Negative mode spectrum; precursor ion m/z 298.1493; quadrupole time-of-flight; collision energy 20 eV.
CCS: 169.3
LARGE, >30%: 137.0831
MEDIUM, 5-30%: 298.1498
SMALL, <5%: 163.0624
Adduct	[M-H]-
Neutral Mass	299.1558
Candidate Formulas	C10H20F3N5O2 (-1.1 ppm), C13H19F2N5O (+2.7 ppm), C12H24ClF2N3O (-3.4 ppm), C13H22FN5S (-4.7 ppm); 19 CHNOPSFCl formulas within 10 ppm
Formula	C13H19F2N5O
Fragments	137.0831 C6H9N4-
Smiles	O=C(NCc1nc(C2CC2)n[nH]1)NC1CCC(F)(F)CC1
